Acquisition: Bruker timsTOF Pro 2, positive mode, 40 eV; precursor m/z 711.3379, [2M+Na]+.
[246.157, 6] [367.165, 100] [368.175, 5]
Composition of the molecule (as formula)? C19H24N2O4
